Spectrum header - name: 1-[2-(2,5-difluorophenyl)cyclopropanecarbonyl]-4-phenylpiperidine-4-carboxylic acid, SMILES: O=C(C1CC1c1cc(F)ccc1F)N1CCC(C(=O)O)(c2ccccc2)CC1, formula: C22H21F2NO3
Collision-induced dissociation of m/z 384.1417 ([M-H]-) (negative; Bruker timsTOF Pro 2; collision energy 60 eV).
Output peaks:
93.0138 78
113.0213 97
132.0385 46
133.0468 63
159.0247 33
170.0613 41
175.0438 100
179.0313 60
